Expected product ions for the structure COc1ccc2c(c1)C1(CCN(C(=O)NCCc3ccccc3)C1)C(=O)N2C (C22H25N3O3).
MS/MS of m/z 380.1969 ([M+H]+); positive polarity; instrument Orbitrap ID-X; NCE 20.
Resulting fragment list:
216.102;238 (C13H14NO2+),233.128;1000 (C13H17N2O2+)
259.108;502 (C14H15N2O3+),277.118;149
380.197;348 (C22H26N3O3+)
